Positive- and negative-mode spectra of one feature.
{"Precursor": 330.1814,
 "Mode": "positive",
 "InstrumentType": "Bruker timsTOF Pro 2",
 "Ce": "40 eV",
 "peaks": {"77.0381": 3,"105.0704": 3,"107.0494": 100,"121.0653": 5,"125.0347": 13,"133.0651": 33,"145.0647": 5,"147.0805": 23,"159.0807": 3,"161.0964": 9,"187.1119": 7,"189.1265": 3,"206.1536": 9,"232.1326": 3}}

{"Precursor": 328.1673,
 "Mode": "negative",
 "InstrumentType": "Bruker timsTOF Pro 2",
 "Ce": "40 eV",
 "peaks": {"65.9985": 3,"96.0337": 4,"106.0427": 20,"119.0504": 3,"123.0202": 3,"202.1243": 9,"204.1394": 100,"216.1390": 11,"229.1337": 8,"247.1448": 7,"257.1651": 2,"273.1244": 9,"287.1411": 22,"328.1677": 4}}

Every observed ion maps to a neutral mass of 329.1741 from 330.1814 as [M+H]+, 329.1746 from 328.1673 as [M-H]-.
1. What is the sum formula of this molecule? C18H23N3O3
2. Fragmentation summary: from the [M+H]+ precursor, 206.1536 C13H20NO+, 147.0805 C10H11O+, 133.0651 C9H9O+, 125.0347 C5H5N2O2+, 107.0494 C7H7O+
3. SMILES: Cc1cc(NC(=O)N2CCC(CCc3ccc(O)cc3)CC2)on1
4. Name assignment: 4-[2-(4-hydroxyphenyl)ethyl]-N-(3-methyl-1,2-oxazol-5-yl)piperidine-1-carboxamide
